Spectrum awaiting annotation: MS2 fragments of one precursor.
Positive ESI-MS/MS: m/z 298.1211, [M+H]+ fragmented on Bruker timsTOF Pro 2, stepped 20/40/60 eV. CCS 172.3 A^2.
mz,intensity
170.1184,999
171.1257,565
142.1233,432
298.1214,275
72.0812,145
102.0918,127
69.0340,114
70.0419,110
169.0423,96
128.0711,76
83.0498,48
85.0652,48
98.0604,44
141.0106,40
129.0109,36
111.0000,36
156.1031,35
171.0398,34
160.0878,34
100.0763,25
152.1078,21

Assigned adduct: [M+H]+. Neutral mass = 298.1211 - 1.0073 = 297.1138 Da.
Only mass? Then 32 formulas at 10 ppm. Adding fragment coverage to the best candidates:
C10H17F2N3O5 +0.7 ppm, 95%
C15H20ClNO3 +2.2 ppm, 98%
C14H20NO4P +2.8 ppm, 98%
C13H16FN3O4 +4.5 ppm, 97%
C9H18F2N5O2P -9.4 ppm, 98%
The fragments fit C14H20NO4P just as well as C15H20ClNO3, but the true formula is C15H20ClNO3 (+2.2 ppm, RDBE 6).
Product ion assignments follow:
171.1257 C9H17NO2+, loss of C6H4ClO
170.1184 C9H16NO2+, loss of C6H5ClO
142.1233 C8H16NO+, loss of C7H5ClO2
102.0918 C5H12NO+, loss of C10H9ClO2
72.0812 C4H10N+, loss of C11H11ClO3
70.0419 C4H6O+, loss of C11H15ClNO2
69.0340 C4H5O+, loss of C11H16ClNO2
Identified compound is 2-(3-chlorophenoxy)-2-methyl-N-[(oxolan-3-yl)methyl]propanamide; C15H20ClNO3; C1OCCC1CNC(=O)C(C)(C)Oc1cccc(Cl)c1
